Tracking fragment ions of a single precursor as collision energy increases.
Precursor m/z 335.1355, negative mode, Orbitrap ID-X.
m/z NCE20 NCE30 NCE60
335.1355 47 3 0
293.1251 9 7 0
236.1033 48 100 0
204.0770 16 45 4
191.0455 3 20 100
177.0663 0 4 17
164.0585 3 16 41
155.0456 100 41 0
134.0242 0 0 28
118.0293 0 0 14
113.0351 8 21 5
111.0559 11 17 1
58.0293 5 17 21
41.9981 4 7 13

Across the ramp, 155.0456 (C6H7N2O3-) is the base peak at the low end and 191.0455 (C9H7N2O3-) at the high end.
{"adduct": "[M-H]-", "formula": "C15H20N4O5", "smiles": "O=C(CNC(=O)CNC(C)=O)Nc1cc(C(=O)NC)ccc1OC"}
